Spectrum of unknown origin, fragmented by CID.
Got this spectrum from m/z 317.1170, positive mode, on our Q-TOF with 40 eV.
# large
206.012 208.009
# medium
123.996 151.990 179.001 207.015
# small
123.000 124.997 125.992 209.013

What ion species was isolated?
[M+H]+
Predicted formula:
C16H17ClN4O
Elucidated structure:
O=C(c1cc(Cl)ccc1-n1cncn1)N1CC2CCCC2C1
